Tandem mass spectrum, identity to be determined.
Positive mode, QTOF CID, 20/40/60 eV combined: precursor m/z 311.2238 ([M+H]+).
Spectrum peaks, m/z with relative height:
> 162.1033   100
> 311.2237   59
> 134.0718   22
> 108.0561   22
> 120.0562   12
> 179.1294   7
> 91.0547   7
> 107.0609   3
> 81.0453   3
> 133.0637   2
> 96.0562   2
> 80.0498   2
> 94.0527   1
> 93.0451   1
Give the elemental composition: C19H26N4. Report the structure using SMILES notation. CC(C)(CNC1CCCN(c2cccnn2)C1)c1ccccc1.
